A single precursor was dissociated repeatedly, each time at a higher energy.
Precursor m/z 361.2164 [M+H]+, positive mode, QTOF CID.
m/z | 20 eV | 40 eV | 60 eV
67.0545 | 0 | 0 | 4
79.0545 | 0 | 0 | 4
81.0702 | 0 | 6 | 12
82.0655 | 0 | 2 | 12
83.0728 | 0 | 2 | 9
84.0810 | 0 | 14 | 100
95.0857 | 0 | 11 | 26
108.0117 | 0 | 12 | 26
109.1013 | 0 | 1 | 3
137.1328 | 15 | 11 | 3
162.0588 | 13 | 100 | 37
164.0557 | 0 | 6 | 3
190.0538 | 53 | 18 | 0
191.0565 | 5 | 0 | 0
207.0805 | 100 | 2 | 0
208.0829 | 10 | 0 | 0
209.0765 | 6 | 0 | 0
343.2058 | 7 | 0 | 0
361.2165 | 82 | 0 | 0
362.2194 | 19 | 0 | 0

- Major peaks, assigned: 190.0538 C7H12NO3S+, 162.0588 C6H12NO2S+, 137.1328 C10H17+, 108.0117 C2H6NO2S+, 95.0857 C7H11+, 84.0810 C5H10N+, 82.0655 C5H8N+, 81.0702 C6H9+
- Elemental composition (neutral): C17H32N2O4S
- What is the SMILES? CC1CC(C)(C)CC(CO)(NC(=O)C2CCN(S(C)(=O)=O)CC2)C1
- Proposed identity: N-[1-(hydroxymethyl)-3,3,5-trimethylcyclohexyl]-1-methanesulfonylpiperidine-4-carboxamide
